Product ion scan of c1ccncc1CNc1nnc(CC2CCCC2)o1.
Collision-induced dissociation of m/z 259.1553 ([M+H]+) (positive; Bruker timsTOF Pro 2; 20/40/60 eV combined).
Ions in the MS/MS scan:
<ions>
<p mz="259.1555" intensity="100"/>
<p mz="149.0822" intensity="16"/>
<p mz="135.0556" intensity="58"/>
<p mz="125.1073" intensity="15"/>
<p mz="107.0606" intensity="10"/>
<p mz="93.0572" intensity="86"/>
<p mz="92.0494" intensity="45"/>
<p mz="80.0490" intensity="5"/>
<p mz="79.0410" intensity="9"/>
<p mz="67.0414" intensity="2"/>
<p mz="65.0381" intensity="3"/>
</ions>
